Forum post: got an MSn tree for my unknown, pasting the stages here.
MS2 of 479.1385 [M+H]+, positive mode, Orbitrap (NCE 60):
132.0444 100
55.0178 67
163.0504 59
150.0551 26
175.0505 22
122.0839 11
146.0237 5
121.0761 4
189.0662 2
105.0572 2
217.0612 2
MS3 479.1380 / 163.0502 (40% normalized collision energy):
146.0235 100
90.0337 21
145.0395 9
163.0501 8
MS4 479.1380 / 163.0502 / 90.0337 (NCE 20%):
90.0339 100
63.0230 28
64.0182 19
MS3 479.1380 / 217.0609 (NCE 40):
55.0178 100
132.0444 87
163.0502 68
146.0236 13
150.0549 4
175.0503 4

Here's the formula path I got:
C24H23N4O5S+, minus C16H16N2O3S gives C8H7N2O2+
C24H23N4O5S+, minus C13H14N2O2S gives C11H9N2O3+
FORMULA	C24H22N4O5S
SMILES	Cc1ccc(NC(=O)CCn2c(=O)[nH]c(=O)c3ccccc32)cc1NS(=O)(=O)c1ccccc1
